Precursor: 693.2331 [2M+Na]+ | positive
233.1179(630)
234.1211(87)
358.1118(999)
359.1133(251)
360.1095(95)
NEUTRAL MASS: 335.1216
FORMULA: C15H18FN5OS
PRECURSOR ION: C30H36F2N10NaO2S2+
RDBE: 9
INSTRUMENT: Bruker timsTOF Pro 2
COLLISION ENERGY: 40 eV
CCS: 243.4
